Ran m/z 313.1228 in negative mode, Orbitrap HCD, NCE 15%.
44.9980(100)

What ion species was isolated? [M+HCOO]-. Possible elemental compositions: C13H20N2O2S (+0.2 ppm), C11H14F2N6 (-0.8 ppm), C13H17F5 (-1.7 ppm), C8H21ClN6S (+3.4 ppm), C10H21FN2O3S (-4.1 ppm); 9 CHNOPSFCl formulas within 5 ppm. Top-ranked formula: C13H20N2O2S. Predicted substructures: urea, thiophene. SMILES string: Cc1ccsc1CNC(=O)NCC1CCOCC1.
